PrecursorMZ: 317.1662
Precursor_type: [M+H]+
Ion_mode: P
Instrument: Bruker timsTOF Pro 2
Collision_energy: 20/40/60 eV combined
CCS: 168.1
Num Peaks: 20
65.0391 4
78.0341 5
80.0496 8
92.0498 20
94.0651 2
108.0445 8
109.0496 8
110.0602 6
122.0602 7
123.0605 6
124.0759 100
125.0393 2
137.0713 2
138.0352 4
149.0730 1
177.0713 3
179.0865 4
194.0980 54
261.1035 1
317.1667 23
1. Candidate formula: C18H21FN2O2
2. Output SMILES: COc1ccc(CNC2CC(C)(C)Oc3cc(F)ccc32)cn1
